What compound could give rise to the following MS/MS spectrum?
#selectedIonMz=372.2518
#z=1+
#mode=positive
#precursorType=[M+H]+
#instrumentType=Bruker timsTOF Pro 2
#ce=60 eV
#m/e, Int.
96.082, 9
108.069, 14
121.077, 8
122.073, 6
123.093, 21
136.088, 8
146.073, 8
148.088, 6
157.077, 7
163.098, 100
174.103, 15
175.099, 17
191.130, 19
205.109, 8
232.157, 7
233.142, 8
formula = C19H29N7O
smiles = CNC(=O)c1nc(C)c(C)c(N2CCC(NCc3nc(C(C)C)c[nH]3)C2)n1
